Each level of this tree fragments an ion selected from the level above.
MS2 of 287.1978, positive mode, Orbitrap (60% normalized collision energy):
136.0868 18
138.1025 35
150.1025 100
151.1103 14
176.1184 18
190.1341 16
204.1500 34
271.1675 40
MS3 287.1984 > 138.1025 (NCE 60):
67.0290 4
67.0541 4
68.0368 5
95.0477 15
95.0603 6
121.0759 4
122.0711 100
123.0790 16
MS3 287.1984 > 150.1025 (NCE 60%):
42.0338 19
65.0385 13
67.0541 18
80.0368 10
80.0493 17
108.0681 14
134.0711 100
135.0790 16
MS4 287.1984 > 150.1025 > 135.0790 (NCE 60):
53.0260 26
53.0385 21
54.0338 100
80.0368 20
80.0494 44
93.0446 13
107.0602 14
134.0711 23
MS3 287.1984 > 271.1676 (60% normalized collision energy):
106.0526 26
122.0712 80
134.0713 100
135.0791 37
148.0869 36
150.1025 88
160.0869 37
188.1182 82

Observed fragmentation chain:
C15H23N6+ -(C8H11N3)-> C7H12N3+
C15H23N6+ -(C7H11N3)-> C8H12N3+ -(CH3)-> C7H9N3+
C15H23N6+ -(CH4)-> C14H19N6+
- What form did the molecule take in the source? [M+H]+
- Which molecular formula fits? C15H22N6
- Proposed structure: Cc1nc(C2CCCN(c3cc(C(C)C)ncn3)C2)n[nH]1
